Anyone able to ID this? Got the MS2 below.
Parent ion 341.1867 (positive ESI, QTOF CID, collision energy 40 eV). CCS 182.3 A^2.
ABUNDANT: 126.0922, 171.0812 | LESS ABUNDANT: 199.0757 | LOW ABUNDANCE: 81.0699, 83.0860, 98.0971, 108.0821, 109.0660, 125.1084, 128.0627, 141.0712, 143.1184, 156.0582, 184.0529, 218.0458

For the [M+H]+ case the neutral comes to 341.1867 - 1.0073 = 340.1794 Da.
Exam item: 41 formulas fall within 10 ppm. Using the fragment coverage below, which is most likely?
C20H24N2O3 +2.1 ppm, 99%
C10H22F2N8O3 +3.3 ppm, 98%
C14H25N6O2P +5.2 ppm, 99%
Equal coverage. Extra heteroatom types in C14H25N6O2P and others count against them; C20H24N2O3 stands (+2.1 ppm, RDBE 10).
Explaining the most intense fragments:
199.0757 C13H11O2+, loss of C7H14N2O
171.0812 C12H11O+, loss of C8H14N2O2
128.0627 C10H8+, loss of C10H17N2O3
126.0922 C7H12NO+, loss of C13H13NO2
83.0860 C6H11+, loss of C14H14N2O3
Which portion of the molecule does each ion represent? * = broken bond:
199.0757 *C(=O)Cc1cccc2ccc(OC)cc12
171.0812 *Cc1cccc2ccc(OC)cc12
128.0627 *c1ccc2cccc(*)c2c1
126.0922 *C1CCCC(C(N)=O)C1
With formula C20H24N2O3, the structure that explains the spectrum is COc1ccc2cccc(CC(=O)NC3CCCC(C(N)=O)C3)c2c1.
